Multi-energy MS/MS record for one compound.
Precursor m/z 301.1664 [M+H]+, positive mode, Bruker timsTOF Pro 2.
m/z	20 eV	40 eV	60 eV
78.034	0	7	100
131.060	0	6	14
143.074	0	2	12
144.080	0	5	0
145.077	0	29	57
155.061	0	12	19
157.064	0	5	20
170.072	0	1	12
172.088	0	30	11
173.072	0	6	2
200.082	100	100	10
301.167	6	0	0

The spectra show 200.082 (C11H10N3O+) as the strongest signal at low energy, with 78.034 (C5H4N+) taking its place at high energy.
FORMULA: C16H20N4O2
SMILES: CCc1c(C(=O)NCC2CCCO2)cnn1-c1ccccn1
